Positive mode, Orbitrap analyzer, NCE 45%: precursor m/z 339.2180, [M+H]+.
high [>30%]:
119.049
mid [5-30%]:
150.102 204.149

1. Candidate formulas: C20H26N4O (+0.2 ppm), C10H24F2N10O (+1.4 ppm), C15H26F4N4 (+4.0 ppm), C19H30O5 (+4.1 ppm); 13 CHNOPSFCl formulas within 5 ppm
2. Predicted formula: C20H26N4O
3. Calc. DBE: 10
4. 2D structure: c1ccc(C)c(C(=O)NC2CCN(c3ccnc(C(C)C)n3)CC2)c1
